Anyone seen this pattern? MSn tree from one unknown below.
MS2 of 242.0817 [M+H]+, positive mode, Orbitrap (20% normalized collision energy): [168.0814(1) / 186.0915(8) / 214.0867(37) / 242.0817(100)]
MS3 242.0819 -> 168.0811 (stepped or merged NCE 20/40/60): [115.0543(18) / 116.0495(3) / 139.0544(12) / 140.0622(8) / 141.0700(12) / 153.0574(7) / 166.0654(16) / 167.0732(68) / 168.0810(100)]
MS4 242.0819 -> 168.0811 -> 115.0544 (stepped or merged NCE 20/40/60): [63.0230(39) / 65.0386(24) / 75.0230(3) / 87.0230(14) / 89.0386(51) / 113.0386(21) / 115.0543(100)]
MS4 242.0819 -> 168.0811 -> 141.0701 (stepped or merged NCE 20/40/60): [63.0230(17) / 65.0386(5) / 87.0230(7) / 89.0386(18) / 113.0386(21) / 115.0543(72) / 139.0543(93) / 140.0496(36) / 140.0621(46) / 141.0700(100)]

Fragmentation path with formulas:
C14H12NO3+ -(C2H2O3)-> C12H10N+ -(C3H3N)-> C9H7+
C14H12NO3+ -(C2H2O3)-> C12H10N+ -(CHN)-> C11H9+
Which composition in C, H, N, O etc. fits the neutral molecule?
C14H11NO3
Please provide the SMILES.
CC1(C)C(=O)NC2=C1C(=O)C(=O)c1ccccc12
